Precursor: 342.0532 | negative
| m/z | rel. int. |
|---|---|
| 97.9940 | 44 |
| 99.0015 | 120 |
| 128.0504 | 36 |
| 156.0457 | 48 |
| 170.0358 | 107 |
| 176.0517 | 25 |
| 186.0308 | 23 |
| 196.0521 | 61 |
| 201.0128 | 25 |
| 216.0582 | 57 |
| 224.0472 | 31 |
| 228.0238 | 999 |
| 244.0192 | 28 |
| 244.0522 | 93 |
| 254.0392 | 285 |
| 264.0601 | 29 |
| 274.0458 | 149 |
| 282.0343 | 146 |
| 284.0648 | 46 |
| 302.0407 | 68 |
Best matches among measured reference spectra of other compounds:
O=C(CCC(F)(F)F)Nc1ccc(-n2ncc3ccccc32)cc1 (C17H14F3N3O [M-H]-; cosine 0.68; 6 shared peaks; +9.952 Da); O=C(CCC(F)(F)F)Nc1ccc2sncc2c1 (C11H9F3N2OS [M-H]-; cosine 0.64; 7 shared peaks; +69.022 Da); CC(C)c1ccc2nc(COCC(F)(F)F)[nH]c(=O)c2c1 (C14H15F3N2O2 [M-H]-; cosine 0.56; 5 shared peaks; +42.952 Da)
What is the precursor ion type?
[M-H]-
Empirical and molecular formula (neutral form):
C14H12F3N3O2S
Putative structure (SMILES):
O=C(CCC(F)(F)F)Nc1ccc(C(=O)Nc2nccs2)cc1
Which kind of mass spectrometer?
Bruker timsTOF Pro 2
Which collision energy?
40 eV
CCS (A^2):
177.4
